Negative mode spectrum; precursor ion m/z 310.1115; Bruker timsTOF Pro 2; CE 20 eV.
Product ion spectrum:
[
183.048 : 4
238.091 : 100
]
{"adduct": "[M-H]-", "formula": "C15H21NO4S", "smiles": "Cc1cc(C)c(S(=O)(=O)N(CCC(=O)O)C2CC2)c(C)c1"}
